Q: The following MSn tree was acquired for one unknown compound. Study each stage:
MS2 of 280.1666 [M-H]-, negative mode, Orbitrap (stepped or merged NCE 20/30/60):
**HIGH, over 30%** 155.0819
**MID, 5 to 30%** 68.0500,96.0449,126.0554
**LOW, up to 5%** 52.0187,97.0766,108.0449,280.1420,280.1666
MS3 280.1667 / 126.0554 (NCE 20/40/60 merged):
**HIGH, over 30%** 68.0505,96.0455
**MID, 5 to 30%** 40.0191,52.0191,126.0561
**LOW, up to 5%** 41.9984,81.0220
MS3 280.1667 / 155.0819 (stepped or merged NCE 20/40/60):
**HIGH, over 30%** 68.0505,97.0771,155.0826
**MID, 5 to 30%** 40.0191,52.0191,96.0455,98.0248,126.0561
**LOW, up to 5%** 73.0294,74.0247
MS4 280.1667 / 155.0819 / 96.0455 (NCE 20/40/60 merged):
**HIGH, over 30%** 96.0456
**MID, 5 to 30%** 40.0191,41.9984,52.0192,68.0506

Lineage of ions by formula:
C14H22N3O3-, minus C8H14N2O gives C6H8NO2-
C14H22N3O3-, minus C7H11NO gives C7H11N2O2-, minus C2H5NO gives C5H6NO-
What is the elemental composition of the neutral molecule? C14H23N3O3. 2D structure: O=C1COC2(CCN(C(=O)NC3CCCCC3)CC2)N1.
